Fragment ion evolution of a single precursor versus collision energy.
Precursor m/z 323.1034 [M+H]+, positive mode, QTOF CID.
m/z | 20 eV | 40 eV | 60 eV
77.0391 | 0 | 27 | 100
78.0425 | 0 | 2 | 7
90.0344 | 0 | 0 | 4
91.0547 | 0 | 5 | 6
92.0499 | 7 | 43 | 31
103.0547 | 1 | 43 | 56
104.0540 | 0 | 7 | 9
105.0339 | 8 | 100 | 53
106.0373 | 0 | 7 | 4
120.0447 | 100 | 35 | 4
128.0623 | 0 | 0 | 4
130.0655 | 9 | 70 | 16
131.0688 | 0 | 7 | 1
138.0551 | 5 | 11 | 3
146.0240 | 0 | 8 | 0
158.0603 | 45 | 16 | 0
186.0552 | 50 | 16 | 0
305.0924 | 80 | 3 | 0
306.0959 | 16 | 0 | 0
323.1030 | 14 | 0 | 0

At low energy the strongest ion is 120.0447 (C7H6NO+), but at high energy 77.0391 (C6H5+) outgrows it.
Major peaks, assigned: 305.0924 C18H13N2O3+; 186.0552 C11H8NO2+; 158.0603 C10H8NO+; 138.0551 C7H8NO2+; 130.0655 C9H8N+; 120.0447 C7H6NO+; 105.0339 C7H5O+; 92.0499 C6H6N+
Which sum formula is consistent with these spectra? C18H14N2O4
Enter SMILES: O=C(Cc1cc(-c2ccccc2)on1)Nc1cccc(C(=O)O)c1
